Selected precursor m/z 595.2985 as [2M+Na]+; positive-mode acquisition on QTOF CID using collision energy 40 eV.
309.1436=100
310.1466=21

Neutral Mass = 286.1542
Formula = C14H18N6O
Fragments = 309.1436 C14H18N6NaO+
